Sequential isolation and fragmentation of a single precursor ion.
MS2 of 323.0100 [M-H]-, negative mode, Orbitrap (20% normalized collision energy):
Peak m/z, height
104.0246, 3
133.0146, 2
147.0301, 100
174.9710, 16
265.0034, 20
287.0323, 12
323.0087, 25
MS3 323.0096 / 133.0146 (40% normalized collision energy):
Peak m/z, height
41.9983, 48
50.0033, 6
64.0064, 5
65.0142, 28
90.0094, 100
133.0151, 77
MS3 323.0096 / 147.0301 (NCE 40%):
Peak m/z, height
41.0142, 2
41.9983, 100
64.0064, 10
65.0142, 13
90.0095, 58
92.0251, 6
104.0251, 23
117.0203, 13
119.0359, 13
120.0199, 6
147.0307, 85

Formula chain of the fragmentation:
C13H9Cl2N4O2-, minus C8H8Cl2O gives C5HN4O-
C13H9Cl2N4O2-, minus C7H6Cl2O gives C6H3N4O-
Neutral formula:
C13H10Cl2N4O2
Structure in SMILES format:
Cc1cc(Cl)cc(Cl)c1OCC(=O)Nc1[nH]ncc1C#N
